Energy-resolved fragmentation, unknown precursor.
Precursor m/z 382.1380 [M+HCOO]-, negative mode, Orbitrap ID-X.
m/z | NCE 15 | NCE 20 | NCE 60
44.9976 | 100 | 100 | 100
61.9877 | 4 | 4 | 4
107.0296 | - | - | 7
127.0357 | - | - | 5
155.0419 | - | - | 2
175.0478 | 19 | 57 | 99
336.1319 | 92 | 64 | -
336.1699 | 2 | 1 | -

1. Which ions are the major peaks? 336.1319 C17H17F3N3O-
2. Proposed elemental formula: C17H18F3N3O
3. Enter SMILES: Cc1ccccc1C(=O)NCCn1nc(C(F)(F)F)cc1C1CC1
